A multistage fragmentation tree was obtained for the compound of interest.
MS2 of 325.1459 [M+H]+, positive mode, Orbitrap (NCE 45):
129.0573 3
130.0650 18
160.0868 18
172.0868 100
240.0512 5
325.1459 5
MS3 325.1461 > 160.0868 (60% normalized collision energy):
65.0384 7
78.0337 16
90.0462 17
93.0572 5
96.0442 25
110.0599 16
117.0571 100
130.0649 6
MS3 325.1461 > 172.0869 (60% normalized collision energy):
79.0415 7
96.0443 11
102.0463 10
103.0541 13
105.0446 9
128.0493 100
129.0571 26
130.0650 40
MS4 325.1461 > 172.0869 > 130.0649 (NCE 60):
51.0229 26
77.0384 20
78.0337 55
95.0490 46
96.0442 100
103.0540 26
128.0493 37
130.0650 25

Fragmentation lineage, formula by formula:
C18H18FN4O+ -(C9H8FNO)-> C9H10N3+
C18H18FN4O+ -(C8H8FNO)-> C10H10N3+ -(CH2N2)-> C9H8N+
{"formula": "C18H17FN4O", "smiles": "Cn1nc(-c2ccccn2)cc1CNC(=O)Cc1ccc(F)cc1"}
